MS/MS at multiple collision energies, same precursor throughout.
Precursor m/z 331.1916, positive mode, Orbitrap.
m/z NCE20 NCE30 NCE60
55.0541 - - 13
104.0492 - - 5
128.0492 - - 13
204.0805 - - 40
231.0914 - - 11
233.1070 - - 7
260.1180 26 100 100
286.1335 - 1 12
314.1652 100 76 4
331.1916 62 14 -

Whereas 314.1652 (C21H20N3+) is the most intense fragment under gentle conditions, 260.1180 (C17H14N3+) prevails under harsh ones.
Adduct	[M+H]+
Fragments	314.1652 C21H20N3+, 286.1335 C19H16N3+, 260.1180 C17H14N3+, 231.0914 C16H11N2+, 55.0541 C4H7+
Formula	C21H22N4
Smiles	NC1CCN(c2cnc(-c3ccccc3)c(-c3ccccc3)n2)CC1
Name	1-(5,6-DIPHENYLPYRAZIN-2-YL)PIPERIDIN-4-AMINE
